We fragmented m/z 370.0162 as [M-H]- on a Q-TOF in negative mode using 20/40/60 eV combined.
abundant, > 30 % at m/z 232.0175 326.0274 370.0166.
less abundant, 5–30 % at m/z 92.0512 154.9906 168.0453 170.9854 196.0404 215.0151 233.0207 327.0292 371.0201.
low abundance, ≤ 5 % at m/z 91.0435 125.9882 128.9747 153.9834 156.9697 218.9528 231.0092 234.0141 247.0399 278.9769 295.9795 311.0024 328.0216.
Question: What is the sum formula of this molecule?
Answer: C15H14ClNO6S
Question: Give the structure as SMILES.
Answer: COc1cc(S(=O)(=O)Nc2ccccc2C(=O)O)c(OC)cc1Cl
Question: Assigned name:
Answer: 2-(4-chloro-2,5-dimethoxybenzenesulfonamido)benzoic acid
